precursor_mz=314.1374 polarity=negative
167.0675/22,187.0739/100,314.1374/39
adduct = [M-H]-
formula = C16H20F3NO2
fragments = 187.0739 C10H10F3-; 167.0675 C10H9F2-
smiles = c1cc(C(C)(C)CNC(=O)C2CCOC2)ccc1C(F)(F)F
instrument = Bruker timsTOF Pro 2
collision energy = 20 eV
ccs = 174.8
